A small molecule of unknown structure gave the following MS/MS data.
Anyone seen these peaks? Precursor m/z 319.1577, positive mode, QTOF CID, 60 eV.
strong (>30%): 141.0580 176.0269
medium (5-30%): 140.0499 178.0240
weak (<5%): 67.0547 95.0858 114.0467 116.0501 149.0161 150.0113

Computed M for [M+H]+: 319.1577 - 1.0073 = 318.1504
Of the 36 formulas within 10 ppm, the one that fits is C18H23ClN2O (+1.7 ppm, RDBE 8).
Which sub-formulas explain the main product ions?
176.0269 C10H7ClN+, loss of C8H17NO
141.0580 C10H7N+, loss of C8H17ClNO
140.0499 C10H6N+, loss of C8H18ClNO
Pieces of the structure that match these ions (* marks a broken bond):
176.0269 *Cc1ccc(Cl)c2cccnc12
141.0580 *Cc1ccc(*)c2cccnc12
140.0499 *Cc1ccc(*)c2cccnc12
These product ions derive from CN(Cc1ccc(Cl)c2cccnc12)C1CCC(CO)CC1, molecular formula C18H23ClN2O.
